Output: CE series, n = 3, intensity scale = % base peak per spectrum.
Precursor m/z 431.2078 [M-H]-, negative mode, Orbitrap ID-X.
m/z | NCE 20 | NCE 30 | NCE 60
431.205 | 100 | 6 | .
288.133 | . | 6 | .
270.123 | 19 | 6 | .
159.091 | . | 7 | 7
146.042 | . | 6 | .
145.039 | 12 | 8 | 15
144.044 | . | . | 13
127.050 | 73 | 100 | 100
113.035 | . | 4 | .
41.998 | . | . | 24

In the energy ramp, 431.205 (C25H27N4O3-) starts as the base peak and 127.050 (C5H7N2O2-) ends as it.
Fragments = 270.123 C15H16N3O2-, 127.050 C5H7N2O2-, 41.998 CNO-
Formula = C25H28N4O3
Smiles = CCC(NC(=O)c1cc2cc(OC)ccc2n1C)C(=O)NCCc1c[nH]c2ccccc12
